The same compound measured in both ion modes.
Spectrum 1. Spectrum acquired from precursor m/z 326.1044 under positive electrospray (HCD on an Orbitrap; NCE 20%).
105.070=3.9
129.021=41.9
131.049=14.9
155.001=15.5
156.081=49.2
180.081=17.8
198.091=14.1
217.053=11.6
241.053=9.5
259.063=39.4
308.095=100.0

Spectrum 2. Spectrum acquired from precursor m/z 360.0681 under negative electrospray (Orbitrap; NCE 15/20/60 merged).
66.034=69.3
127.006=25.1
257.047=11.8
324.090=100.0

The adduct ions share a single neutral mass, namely 325.0971 from 326.1044 as [M+H]+, 325.0987 from 360.0681 as [M+Cl]-.
Give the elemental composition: C18H16ClN3O
Main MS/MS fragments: from the [M+Cl]- precursor, 324.090 C18H15ClN3O-, 257.047 C14H10ClN2O-, 66.034 C4H4N-
Proposed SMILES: O=C(CC(c1ccccc1)n1cccc1)Nc1ccc(Cl)cn1
Q: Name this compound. N-(5-chloropyridin-2-yl)-3-phenyl-3-(1H-pyrrol-1-yl)propanamide
